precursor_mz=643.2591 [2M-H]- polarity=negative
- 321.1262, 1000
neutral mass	322.1329
formula	C16H19FN2O4
precursor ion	C32H37F2N4O8-
instrument	Bruker timsTOF Pro 2
collision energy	20 eV
ccs	248.3
